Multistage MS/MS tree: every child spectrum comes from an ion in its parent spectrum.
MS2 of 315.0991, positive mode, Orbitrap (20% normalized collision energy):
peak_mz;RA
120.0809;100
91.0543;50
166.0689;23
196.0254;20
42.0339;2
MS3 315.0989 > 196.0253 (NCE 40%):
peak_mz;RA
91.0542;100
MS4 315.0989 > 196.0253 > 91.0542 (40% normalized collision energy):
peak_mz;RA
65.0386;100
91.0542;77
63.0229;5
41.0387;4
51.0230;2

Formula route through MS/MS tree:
C17H19N2S2+ -(C8H9N)-> C9H10NS2+ -(C2H3NS2)-> C7H7+
- Ion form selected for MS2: [M+H]+
- Neutral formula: C17H18N2S2
- What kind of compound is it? Benzenoids > Benzene and substituted derivatives > Benzylamines
- What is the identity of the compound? Sulbentine
- Propose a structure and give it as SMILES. S=C1SCN(Cc2ccccc2)CN1Cc1ccccc1
